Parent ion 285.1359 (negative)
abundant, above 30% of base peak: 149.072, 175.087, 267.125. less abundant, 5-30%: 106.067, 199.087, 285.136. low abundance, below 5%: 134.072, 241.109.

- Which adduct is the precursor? [M-H]-
- Possible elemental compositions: C15H18N4O2 (+0.7 ppm), C8H18N10S (-1.7 ppm), C10H19ClN8 (+3.7 ppm), C14H22O6 (+5.4 ppm); 24 CHNOPSFCl formulas within 10 ppm
- Identify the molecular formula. C15H18N4O2
- Assigned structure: O=C(NC1CC(O)C1n1cccn1)c1[nH]ccc1C1CC1
- Instrument: Bruker timsTOF Pro 2
- CE: 20 eV
- CCS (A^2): 169.9
